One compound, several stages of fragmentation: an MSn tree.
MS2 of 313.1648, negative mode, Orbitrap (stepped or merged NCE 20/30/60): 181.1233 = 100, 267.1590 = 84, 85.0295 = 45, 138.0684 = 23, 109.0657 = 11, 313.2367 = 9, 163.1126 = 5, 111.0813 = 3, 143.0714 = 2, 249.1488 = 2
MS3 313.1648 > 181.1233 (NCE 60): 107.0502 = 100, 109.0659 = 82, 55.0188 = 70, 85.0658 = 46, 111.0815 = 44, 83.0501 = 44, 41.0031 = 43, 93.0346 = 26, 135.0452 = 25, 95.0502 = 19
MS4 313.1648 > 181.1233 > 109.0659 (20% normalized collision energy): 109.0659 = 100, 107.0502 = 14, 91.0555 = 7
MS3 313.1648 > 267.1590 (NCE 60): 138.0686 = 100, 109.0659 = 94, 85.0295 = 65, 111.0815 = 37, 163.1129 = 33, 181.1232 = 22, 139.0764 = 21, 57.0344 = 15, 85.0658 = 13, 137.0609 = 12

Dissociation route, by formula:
C16H25O6- -(C5H8O4)-> C11H17O2- -(C4H8O)-> C7H9O-
C16H25O6- -(CH2O2)-> C15H23O4-
- What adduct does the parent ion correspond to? [M+HCOO]-
- Determine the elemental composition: C15H24O4
- Based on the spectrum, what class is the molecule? Lipids and lipid-like molecules > Prenol lipids > Monoterpenoids
- Give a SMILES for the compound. CC(C)C(=O)C1(C(C)CC(=O)O)CCC(C)C(=O)C1
- Compound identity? Acoric acid
- Reported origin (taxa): Solanum lycopersicum
